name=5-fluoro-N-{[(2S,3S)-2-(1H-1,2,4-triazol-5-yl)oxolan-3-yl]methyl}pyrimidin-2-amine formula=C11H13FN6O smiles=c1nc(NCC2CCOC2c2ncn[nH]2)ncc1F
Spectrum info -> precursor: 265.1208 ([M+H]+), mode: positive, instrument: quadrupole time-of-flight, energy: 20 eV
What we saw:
122.0720 32
126.0470 62 C5H5FN3+
140.0827 90 C6H10N3O+
152.0824 42 C7H10N3O+
265.1214 100 C11H14FN6O+
Ion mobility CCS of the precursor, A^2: 152.7
